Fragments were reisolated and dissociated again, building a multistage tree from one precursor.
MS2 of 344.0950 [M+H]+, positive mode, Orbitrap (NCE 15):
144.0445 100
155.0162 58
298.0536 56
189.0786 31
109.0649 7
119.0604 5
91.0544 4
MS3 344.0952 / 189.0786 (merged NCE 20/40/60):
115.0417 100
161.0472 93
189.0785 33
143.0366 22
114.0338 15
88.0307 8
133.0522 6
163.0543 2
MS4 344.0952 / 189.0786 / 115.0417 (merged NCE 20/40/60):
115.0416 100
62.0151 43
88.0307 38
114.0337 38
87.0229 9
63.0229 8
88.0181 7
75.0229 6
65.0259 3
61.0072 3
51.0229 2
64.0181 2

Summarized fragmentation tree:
C18H18NO4S+, minus C7H7O2S gives C11H11NO2+, minus C3H6O2 gives C8H5N+
{"formula": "C18H17NO4S", "smiles": "C(=O)(OCC)c1cc2ccccc2n1S(=O)(=O)c1ccc(C)cc1", "name": "NOD-IN-1"}
